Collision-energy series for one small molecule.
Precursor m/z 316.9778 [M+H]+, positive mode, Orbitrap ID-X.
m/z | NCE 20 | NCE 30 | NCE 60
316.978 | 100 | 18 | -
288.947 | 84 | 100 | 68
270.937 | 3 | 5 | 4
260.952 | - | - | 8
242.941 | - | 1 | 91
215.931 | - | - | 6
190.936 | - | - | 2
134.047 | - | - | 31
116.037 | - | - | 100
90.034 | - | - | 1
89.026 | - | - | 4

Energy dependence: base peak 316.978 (C10H10IN2O2+) at low CE -> 116.037 (C7H4N2+) at high CE.
FRAGMENTS: 288.947 C8H6IN2O2+, 242.941 C7H4IN2+, 134.047 C7H6N2O+, 116.037 C7H4N2+
FORMULA: C10H9IN2O2
SMILES: CCOC(=O)c1cccn2c(I)cnc12
NAME: ethyl 3-iodoimidazo[1,2-a]pyridine-8-carboxylate
